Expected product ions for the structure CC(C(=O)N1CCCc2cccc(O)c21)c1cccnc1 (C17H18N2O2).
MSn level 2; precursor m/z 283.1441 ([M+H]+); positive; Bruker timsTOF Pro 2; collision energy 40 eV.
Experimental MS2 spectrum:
strong (>30%): 106.0656 134.0606
medium (5-30%): 78.0347 93.0578 108.0811 122.0603 148.0764 149.0839 150.0922 176.0712 265.1337
Collision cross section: 167.3
